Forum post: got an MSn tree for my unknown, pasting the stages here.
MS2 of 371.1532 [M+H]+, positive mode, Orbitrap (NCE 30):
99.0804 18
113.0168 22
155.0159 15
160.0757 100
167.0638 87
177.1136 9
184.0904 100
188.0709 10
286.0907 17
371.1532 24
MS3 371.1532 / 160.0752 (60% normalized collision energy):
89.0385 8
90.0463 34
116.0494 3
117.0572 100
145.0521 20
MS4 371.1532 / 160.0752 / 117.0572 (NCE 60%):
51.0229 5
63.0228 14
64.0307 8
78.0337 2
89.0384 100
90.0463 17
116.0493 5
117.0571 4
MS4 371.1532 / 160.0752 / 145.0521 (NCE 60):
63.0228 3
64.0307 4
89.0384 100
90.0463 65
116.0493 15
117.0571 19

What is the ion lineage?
C19H23N4O2S+, minus C9H13N3OS gives C10H10NO+, minus C2H3O gives C8H7N+
C19H23N4O2S+, minus C9H13N3OS gives C10H10NO+, minus CH3 gives C9H7NO+
{"formula": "C19H22N4O2S", "smiles": "COc1ccc2[nH]cc(CC(=O)NC3CCN(c4nccs4)CC3)c2c1"}
